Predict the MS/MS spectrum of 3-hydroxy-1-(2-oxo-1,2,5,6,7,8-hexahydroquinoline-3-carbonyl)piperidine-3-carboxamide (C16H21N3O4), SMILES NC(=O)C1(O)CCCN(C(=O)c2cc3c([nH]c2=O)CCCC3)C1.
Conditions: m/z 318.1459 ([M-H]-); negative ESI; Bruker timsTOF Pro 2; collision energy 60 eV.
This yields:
mz,intensity
80.051,3
84.045,3
120.046,42
125.072,5
144.045,8
146.061,14
148.077,100
173.073,37
Collision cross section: 177.9
